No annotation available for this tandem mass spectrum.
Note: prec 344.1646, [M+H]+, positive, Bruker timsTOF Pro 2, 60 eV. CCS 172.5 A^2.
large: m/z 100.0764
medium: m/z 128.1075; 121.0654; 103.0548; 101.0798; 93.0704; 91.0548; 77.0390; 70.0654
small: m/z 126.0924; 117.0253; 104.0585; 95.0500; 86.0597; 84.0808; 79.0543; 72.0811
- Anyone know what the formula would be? C15H25N3O4S
- Candidate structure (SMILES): CC(CN1CCOCC1)NS(=O)(=O)N1CCCC1c1ccco1
